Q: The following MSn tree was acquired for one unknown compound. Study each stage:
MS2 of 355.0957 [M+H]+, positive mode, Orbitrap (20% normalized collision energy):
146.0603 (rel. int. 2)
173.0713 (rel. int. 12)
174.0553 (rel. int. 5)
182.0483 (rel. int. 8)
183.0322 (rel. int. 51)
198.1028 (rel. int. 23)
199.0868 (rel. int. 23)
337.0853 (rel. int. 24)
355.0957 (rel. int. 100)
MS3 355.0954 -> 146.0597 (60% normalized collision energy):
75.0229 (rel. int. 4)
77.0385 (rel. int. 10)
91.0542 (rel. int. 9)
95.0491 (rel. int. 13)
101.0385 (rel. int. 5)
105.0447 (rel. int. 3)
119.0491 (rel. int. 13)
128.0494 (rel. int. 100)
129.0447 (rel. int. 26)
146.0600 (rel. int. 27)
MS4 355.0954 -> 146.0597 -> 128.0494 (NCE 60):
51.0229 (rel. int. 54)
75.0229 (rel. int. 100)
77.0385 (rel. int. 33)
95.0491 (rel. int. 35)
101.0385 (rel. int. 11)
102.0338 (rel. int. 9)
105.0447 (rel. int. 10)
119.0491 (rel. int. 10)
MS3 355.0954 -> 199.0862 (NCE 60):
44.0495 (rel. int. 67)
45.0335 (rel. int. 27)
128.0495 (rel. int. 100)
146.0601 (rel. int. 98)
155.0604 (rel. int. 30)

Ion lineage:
C18H16ClN4O2+ -(C6H5ClN2O)-> C12H11N2O+
What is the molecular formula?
C18H15ClN4O2
Inferred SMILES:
O=C(NCCNC(=O)c1cccnc1Cl)c1ccc2ccccc2n1
